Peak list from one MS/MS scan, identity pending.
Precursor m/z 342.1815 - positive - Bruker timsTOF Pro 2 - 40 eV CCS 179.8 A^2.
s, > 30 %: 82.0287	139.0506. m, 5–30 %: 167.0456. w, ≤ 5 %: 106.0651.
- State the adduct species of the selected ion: [M+H]+
- Which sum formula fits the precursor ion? C19H24N3O3+
- Assigned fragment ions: 167.0456 C7H7N2O3+; 139.0506 C6H7N2O2+
- Calculated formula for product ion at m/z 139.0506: C6H7N2O2+
- Single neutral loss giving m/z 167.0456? C12H17N
- Determine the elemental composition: C19H23N3O3
- Ring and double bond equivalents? 10
- Please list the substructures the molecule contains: amide, benzene ring, pyrimidine
- 2D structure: CC(C)C1CCc2ccccc2N1C(=O)Cn1ccc(=O)n(C)c1=O
